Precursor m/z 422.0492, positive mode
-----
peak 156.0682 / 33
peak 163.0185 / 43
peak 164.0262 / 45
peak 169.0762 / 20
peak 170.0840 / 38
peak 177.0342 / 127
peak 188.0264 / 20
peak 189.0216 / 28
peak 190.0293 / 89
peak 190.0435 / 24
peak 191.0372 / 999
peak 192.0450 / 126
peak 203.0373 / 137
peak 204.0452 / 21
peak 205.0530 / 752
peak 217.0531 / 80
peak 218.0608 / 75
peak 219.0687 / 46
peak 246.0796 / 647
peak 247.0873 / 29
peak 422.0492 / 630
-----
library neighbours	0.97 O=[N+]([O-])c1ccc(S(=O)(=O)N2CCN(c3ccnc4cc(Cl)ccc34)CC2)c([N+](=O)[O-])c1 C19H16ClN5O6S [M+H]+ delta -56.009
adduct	[M+H]+
candidate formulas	C19H17Cl2N3O2S (+0.2 ppm), C9H18Cl2FN9OS2 (-4.2 ppm), C18H11F3N3O4P (-4.8 ppm), C12H19ClF2N3O5PS (-4.8 ppm); 137 CHNOPSFCl formulas within 5 ppm
formula	C19H17Cl2N3O2S
fragments	246.0796 C13H13ClN3+; 205.0530 C11H10ClN2+; 191.0372 C10H8ClN2+
rdbe	12
class	Diazinanes / Piperazines
groups	sulfonamide; benzene ring; pyridine; piperazine; aryl chloride
smiles	O=S(=O)(c1ccc(Cl)cc1)N1CCN(c2ccnc3cc(Cl)ccc23)CC1
instrument	Orbitrap ID-X
collision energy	merged NCE 20/60
